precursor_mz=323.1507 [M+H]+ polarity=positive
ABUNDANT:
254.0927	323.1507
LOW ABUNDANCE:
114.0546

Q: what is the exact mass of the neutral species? 322.1430. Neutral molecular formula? C18H18N4O2. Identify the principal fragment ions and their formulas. 114.0546 C5H8NO2+. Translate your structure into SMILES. Cc1cc(-c2ccccc2)nc2cc(C(=O)N3CCOCC3)nn12. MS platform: Orbitrap ID-X. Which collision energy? NCE 20.
